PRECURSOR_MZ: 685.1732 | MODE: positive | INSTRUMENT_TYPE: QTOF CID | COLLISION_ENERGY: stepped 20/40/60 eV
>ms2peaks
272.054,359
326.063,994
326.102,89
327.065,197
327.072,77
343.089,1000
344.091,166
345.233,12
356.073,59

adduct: [2M+H]+
neutral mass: 342.0820
formula: C13H18N4O3S2
groups: amide, sulfonamide, thioether, benzene ring, imidazole
smiles: CCCn1c(SCCC(N)=O)nc2cc(S(N)(=O)=O)ccc21
name: 3-[(1-propyl-5-sulfamoyl-1H-1,3-benzodiazol-2-yl)sulfanyl]propanamide
